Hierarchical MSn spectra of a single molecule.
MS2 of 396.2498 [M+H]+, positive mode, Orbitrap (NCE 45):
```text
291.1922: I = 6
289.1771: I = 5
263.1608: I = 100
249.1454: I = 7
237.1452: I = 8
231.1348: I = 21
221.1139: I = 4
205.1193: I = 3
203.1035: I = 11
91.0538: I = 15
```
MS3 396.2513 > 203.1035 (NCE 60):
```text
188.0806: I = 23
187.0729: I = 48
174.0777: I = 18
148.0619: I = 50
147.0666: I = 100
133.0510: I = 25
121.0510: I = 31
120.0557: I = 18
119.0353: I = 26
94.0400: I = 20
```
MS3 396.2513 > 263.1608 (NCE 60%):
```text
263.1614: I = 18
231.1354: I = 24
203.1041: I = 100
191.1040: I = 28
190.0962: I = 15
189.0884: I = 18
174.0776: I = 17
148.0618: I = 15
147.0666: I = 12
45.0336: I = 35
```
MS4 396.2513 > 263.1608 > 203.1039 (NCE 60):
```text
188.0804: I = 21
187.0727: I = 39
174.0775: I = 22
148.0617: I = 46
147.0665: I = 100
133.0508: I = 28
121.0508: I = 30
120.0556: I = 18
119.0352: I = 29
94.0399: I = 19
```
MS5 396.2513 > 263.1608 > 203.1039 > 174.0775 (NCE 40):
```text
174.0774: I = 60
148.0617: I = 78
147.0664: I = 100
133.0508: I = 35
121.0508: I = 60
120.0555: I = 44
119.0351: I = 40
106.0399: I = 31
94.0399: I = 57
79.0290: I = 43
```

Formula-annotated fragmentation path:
C21H30N7O+ -(C12H19NO)-> C9H11N6+
C21H30N7O+ -(C9H11N)-> C12H19N6O+ -(C3H8O)-> C9H11N6+ -(CH3N)-> C8H8N5+
- What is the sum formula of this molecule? C21H29N7O
- Predicted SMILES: COCCCNc1nc(N2CCN(Cc3ccccc3)CC2)nc2c1cnn2C
